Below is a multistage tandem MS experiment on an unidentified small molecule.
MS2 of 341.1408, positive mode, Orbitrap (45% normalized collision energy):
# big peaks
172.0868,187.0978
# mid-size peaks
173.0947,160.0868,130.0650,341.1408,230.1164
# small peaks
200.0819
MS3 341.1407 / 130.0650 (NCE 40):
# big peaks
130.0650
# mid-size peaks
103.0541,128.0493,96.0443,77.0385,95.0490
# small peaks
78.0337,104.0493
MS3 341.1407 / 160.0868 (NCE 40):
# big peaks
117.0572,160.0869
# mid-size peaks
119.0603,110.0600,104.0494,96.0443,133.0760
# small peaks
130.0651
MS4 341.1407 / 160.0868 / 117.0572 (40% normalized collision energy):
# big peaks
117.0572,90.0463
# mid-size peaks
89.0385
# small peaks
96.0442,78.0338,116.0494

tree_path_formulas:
C18H18FN4O2+, minus C9H10FN3O2 gives C9H8N+
C18H18FN4O2+, minus C9H8FNO2 gives C9H10N3+, minus CH3N2 gives C8H7N+
Q: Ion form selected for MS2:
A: [M+H]+
Q: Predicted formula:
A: C18H17FN4O2
Q: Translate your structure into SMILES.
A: C(Oc1ccccc1F)C(=O)NCc1cc(-c2ccccn2)nn1C
